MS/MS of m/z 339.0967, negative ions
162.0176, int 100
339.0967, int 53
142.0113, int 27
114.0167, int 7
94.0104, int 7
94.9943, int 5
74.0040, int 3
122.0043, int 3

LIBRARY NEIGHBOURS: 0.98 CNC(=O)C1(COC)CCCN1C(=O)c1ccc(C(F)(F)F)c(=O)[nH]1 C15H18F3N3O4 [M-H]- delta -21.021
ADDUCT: [M-H]-
NEUTRAL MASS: 340.1035
FORMULA: C16H15F3N2O3
SMILES: COCc1ccc(CNC(=O)c2ccc(C(F)(F)F)c(=O)[nH]2)cc1
INSTRUMENT: Bruker timsTOF Pro 2
COLLISION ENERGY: stepped 20/40/60 eV
CCS: 184.2
